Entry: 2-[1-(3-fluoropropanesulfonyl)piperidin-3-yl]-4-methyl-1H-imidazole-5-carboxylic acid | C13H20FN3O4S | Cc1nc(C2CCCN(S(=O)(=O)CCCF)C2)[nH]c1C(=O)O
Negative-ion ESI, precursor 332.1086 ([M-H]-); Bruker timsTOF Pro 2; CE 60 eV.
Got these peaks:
95.062 ... 8 | 107.062 ... 17 | 120.068 ... 5 | 121.077 ... 3 C7H9N2- | 133.077 ... 3 C8H9N2- | 134.073 ... 4 C7H8N3- | 135.093 ... 3 C8H11N2- | 162.104 ... 37 C9H12N3- | 164.120 ... 100 C9H14N3-
Collision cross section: 167.3
